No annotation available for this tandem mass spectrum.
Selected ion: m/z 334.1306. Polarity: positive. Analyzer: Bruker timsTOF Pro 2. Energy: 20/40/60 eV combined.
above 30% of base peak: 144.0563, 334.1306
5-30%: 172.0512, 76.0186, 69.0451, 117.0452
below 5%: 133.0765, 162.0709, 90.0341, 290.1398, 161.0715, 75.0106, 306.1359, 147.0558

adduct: [M+H]+
formula: C18H15N5O2
smiles: CN1C(=O)CN(C(=O)c2cc(-n3cccn3)ccn2)c2ccccc21
